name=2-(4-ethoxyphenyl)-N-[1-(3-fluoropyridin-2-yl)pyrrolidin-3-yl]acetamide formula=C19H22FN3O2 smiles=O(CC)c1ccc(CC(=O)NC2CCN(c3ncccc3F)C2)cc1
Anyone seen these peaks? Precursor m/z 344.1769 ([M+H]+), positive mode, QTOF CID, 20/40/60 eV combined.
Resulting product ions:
m/z | INTENSITY | ion
344.178 | 100 | C19H23FN3O2+
107.049 | 92 | C7H7O+
165.083 | 50 | C9H10FN2+
182.109 | 34 | C9H13FN3+
135.081 | 26 | C9H11O+
125.051 | 13 | C6H6FN2+
96.025 | 9 | C5H3FN+
77.039 | 7 | C6H5+
150.059 | 5 | C8H7FN2+
137.051 | 5 | C7H6FN2+
183.105 | 5 | 
123.036 | 4 | C6H4FN2+
Ion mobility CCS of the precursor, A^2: 184.8
